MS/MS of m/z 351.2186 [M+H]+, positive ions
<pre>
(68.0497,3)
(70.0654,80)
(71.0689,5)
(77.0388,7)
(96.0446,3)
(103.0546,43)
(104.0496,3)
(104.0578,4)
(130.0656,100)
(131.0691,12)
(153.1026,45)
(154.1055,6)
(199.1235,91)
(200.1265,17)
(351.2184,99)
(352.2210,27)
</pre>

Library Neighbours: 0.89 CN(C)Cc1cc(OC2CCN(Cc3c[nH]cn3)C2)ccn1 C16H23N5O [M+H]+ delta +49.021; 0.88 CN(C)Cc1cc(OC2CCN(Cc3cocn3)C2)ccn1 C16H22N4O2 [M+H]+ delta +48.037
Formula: C21H26N4O
Precursor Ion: C21H27N4O+
Fragments: 199.1235 C13H15N2+; 153.1026 C8H13N2O+; 130.0656 C9H8N+; 103.0546 C8H7+; 70.0654 C4H8N+
Smiles: CC(c1ccc(C#N)cc1)N1CCC(Oc2ccnc(CN(C)C)c2)C1
Instrument: Bruker timsTOF Pro 2
Collision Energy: stepped 20/40/60 eV
Ccs: 179.8
